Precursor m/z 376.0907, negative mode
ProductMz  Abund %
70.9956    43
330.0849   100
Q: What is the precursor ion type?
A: [M+HCOO]-
Q: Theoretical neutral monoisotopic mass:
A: 331.0925
Q: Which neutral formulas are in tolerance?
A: C15H17N5S2 (-0.1 ppm), C8H19Cl2N7O3 (-0.4 ppm), C11H22FNO5S2 (+0.5 ppm), C11H14FN5O6 (-0.9 ppm), C17H18ClN3S (+4.5 ppm); 33 CHNOPSFCl formulas within 5 ppm
Q: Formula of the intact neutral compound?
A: C15H17N5S2
Q: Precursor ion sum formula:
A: C16H18N5O2S2-
Q: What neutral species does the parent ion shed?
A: CH2O2 (formic acid from the adduct) to 330.0849
Q: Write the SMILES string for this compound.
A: Cc1nnsc1CNc1ncnc2sc3c(c12)CCC(C)C3
Q: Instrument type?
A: Orbitrap ID-X
Q: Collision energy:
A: NCE 15/20/60 merged
